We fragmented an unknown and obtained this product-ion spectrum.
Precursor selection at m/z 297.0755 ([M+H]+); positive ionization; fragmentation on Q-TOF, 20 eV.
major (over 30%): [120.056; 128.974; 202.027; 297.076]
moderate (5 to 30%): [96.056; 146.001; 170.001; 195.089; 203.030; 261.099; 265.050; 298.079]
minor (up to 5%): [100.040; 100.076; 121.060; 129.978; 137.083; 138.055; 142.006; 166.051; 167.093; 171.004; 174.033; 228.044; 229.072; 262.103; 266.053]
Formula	C12H13ClN4O3
Smiles	COC1CC(c2ncn[nH]2)N(C(=O)c2ccoc2Cl)C1
Name	5-[(2S,4R)-1-(2-chlorofuran-3-carbonyl)-4-methoxypyrrolidin-2-yl]-1H-1,2,4-triazole
